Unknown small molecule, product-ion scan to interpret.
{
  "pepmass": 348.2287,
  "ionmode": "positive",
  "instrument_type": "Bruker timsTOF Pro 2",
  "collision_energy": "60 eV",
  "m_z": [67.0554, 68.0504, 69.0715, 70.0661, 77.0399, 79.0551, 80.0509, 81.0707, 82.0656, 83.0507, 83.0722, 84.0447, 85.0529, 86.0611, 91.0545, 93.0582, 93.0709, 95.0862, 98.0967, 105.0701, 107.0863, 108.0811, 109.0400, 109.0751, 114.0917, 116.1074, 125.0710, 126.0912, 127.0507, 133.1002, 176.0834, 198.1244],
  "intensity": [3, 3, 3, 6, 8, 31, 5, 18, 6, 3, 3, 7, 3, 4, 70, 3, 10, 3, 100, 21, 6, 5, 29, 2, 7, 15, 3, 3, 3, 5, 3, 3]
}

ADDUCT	[M+H]+
FORMULA	C19H29N3O3
SMILES	CC1CN(C(=O)Cc2noc(C3CC3C3CCCCC3)n2)CC(C)O1
